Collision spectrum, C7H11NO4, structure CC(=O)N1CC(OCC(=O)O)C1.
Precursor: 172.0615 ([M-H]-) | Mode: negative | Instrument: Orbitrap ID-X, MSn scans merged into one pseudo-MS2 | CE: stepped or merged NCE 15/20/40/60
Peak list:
Ion m/z | Abund [%] | ion
41.9982 | 17 | CNO-
52.0190 | 35 | C3H2N-
54.0347 | 9 | C3H4N-
58.0294 | 62 | C2H4NO-
72.0453 | 11 | C3H6NO-
75.0084 | 16 | C2H3O3-
82.0296 | 87 | C4H4NO-
100.0401 | 27 | C4H6NO2-
112.0401 | 9 | C5H6NO2-
114.0556 | 18 | C5H8NO2-
130.0505 | 100 | C5H8NO3-
172.0611 | 28 | C7H10NO4-
